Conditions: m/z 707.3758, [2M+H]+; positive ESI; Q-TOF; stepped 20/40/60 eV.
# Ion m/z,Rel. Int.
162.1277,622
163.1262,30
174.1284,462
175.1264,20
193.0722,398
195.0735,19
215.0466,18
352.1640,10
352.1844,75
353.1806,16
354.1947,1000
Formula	C19H23N5O2
Fragments	193.0722 C8H9N4O2+, 174.1284 C12H16N+, 162.1277 C11H16N+
Smiles	c12ccccc1CCCN(Cc1nc3c(=O)n(C)c(=O)n(C)c3[nH]1)CC2
